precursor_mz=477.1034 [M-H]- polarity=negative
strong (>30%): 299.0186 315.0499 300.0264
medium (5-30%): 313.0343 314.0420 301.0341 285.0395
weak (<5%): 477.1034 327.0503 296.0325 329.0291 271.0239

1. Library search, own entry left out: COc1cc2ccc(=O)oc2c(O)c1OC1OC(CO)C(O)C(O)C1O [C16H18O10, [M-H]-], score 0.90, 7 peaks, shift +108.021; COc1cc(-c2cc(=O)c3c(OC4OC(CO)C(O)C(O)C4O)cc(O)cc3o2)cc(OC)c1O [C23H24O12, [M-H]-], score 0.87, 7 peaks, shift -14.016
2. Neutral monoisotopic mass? 478.1111
3. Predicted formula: C22H22O12
4. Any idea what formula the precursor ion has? C22H21O12-
5. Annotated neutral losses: C6H10O5 (an anhydrohexose) to 315.0499
6. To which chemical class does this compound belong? Flavonoids
7. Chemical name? Nepitrin
8. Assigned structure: COc1c(OC2OC(CO)C(O)C(O)C2O)cc2oc(-c3ccc(O)c(O)c3)cc(=O)c2c1O
9. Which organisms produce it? Salvia rosmarinus, Pentanema britannicum, Salvia officinalis, Salvia tomentosa and 4 more
10. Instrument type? Orbitrap ID-X
11. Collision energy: 45% (normalized)
